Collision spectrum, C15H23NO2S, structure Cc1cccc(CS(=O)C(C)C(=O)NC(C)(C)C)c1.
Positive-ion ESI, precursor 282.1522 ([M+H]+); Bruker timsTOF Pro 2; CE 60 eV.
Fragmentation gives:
77.039:66;79.055:47;103.055:36;105.071:100
Ion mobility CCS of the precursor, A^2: 163.8
